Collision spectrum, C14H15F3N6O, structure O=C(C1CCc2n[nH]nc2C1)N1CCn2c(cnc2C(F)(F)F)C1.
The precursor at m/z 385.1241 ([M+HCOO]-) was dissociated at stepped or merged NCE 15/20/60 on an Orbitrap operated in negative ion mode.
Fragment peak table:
1) 44.9977 3
2) 94.0406 29
3) 120.0562 21
4) 135.0171 5
5) 148.0512 3
6) 191.0933 7
7) 339.1187 100
